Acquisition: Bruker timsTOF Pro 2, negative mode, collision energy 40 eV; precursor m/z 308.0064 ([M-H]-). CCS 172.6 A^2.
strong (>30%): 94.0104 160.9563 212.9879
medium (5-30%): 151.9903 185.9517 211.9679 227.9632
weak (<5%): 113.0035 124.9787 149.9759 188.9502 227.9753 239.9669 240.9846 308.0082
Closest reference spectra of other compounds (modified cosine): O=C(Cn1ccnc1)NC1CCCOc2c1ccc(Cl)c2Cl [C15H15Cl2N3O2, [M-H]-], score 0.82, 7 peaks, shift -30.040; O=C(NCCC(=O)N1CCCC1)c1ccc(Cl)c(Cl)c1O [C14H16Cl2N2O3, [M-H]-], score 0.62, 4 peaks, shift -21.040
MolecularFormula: C12H11Cl2F2NO2
Assigned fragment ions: 212.9879 C10H7Cl2O-; 211.9679 C9H4Cl2NO-; 185.9517 C7H2Cl2NO-; 160.9563 C6H3Cl2O-; 151.9903 C7H3ClNO-
What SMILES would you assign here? O1CCCC(NC(=O)C(F)F)c2ccc(Cl)c(Cl)c21
